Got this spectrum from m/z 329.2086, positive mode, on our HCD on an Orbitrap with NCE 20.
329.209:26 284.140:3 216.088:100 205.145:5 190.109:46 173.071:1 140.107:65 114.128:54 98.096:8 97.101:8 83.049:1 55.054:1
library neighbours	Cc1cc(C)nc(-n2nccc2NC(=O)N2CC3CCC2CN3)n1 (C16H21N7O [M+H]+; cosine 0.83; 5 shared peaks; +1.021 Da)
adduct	[M+H]+
formula	C17H24N6O
fragments	216.088 C10H10N5O+, 205.145 C11H17N4+, 190.109 C9H12N5+, 140.107 C8H14NO+, 114.128 C7H16N+, 98.096 C6H12N+, 97.101 C7H13+
groups	urea, pyrrolidine, pyrazole, pyrimidine
smiles	Cc1cc(C)nc(-n2nccc2NC(=O)N2CC(C)CC2(C)C)n1
